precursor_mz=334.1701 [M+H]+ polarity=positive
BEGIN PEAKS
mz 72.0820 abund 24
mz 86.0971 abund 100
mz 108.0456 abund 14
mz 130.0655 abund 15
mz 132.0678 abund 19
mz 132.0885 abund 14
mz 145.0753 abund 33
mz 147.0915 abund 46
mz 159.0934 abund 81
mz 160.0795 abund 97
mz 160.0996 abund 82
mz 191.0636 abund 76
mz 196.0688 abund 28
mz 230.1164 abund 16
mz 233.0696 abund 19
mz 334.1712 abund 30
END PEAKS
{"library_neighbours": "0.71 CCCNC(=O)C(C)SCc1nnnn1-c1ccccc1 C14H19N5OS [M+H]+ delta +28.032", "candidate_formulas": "C16H23N5OS (+1.5 ppm), C14H28N3O2PS (-3.5 ppm), C18H21F2N3O (-7.3 ppm); 33 CHNOPSFCl formulas within 10 ppm", "formula": "C16H23N5OS", "smiles": "CCN(CC)C(=O)CSCc1nnnn1-c1c(C)cccc1C", "instrument": "Bruker timsTOF Pro 2", "collision_energy": "20/40/60 eV combined", "ccs": "179.4"}
